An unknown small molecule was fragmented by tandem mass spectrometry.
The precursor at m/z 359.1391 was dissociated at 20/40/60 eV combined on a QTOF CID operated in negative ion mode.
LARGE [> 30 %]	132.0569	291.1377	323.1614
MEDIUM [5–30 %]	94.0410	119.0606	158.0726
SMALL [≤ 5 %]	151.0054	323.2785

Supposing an [M+Cl]- ion, M works out to 359.1391 - 34.9694 = 324.1697 Da.
With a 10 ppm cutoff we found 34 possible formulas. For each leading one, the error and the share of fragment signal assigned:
C17H20N6O -0.5 ppm, 99%
C14H29FN2OS2 -2.6 ppm, 97%
C16H24N2O5 +3.6 ppm, 99%
C15H25N4O2P -5.6 ppm, 99%
C17H25FN2OS +7.8 ppm, 99%
Both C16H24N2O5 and C17H20N6O rationalize the MS/MS pattern to the same extent, and the correct formula is C17H20N6O (-0.5 ppm, RDBE 11).
Key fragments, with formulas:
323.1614 C17H19N6O-, loss of hydrogen chloride (ClH)
158.0726 C9H8N3-, loss of C8H12ClN3O
132.0569 C7H6N3-, loss of C10H14ClN3O
119.0606 C7H7N2-, loss of C10H13ClN4O
94.0410 C4H4N3-, loss of C13H16ClN3O
The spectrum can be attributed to 4-({[(2R,4R)-4-methoxy-1-(pyrimidin-4-yl)pyrrolidin-2-yl]methyl}amino)-6-methylpyridine-2-carbonitrile, C17H20N6O, COC1CC(CNc2cc(C)nc(C#N)c2)N(c2ccncn2)C1.
